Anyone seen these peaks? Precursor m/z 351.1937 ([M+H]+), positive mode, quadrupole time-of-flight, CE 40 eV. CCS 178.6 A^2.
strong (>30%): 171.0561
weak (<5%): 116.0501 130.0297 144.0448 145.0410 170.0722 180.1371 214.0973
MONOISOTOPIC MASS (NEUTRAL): 350.1855. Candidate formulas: C13H27ClF4N4 (+1.1 ppm), C19H22N6O (+2.6 ppm), C16H26N6OS (-7.0 ppm), C16H32ClN2O2P (-7.3 ppm), C13H27ClN6O3 (+8.9 ppm); 40 CHNOPSFCl formulas within 10 ppm. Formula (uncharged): C19H22N6O. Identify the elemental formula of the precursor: C19H23N6O+. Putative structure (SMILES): CC(C)c1nnc2n1CCN(C(=O)c1ccccc1-n1cccn1)C2C.
